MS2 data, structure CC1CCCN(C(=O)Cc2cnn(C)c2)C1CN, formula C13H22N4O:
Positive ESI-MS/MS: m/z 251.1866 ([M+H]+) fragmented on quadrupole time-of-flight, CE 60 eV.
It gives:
Abundant (over 30%): 95.061
Less abundant (5 to 30%): 112.112	123.057
Low abundance (up to 5%): 65.039	67.054	83.085	84.080	96.081
CCS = 163.8
